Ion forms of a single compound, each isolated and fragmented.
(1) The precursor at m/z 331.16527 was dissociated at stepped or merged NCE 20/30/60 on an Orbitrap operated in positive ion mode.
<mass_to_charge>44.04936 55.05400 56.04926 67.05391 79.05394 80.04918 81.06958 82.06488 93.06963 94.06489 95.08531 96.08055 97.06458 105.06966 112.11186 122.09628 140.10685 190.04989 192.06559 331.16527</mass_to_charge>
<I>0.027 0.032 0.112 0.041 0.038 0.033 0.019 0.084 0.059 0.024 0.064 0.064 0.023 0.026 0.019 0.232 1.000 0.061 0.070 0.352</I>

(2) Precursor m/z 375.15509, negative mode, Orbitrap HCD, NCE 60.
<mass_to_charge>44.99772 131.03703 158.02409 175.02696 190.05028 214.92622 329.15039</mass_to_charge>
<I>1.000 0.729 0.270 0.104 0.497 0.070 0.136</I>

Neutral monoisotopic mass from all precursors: 330.1580 from 331.16527 as [M+H]+, 330.1569 from 375.15509 as [M+HCOO]-.
formula	C18H22N2O4
fragments	from the [M+H]+ precursor, 192.06559 C10H10NO3+, 140.10685 C8H14NO+, 122.09628 C8H12N+, 82.06488 C5H8N+, 56.04926 C3H6N+
smiles	COC(=O)c1cc2cc(NC(=O)CCC3CCNCC3)ccc2o1
